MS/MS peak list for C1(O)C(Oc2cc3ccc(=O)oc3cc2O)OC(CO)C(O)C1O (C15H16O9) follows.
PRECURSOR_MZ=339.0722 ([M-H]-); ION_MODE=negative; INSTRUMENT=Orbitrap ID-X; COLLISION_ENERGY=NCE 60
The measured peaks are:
S (> 30 %):
177.019 [C9H5O4-] 133.029 [C8H5O2-]
M (5–30 %):
105.034 89.039
W (≤ 5 %):
176.011 [C9H4O4-] 149.024 [C8H5O3-] 148.017 [C8H4O3-] 104.027 81.034 [C5H5O-]
